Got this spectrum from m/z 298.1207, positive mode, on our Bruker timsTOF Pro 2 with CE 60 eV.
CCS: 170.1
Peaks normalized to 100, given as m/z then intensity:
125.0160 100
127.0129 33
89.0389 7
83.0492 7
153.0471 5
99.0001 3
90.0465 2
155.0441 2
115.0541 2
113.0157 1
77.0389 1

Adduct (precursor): [M+H]+
How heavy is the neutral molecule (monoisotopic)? 297.1132
m/z 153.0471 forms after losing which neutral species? C6H11NO3
Do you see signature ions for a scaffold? 125.0160 = chlorobenzyl
Write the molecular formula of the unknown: C15H20ClNO3
Number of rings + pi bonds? 6
List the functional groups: amide, alcohol, benzene ring, aryl chloride
Predicted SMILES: C1CC(O)(CNC(=O)C(C)(C)c2cccc(Cl)c2)CO1
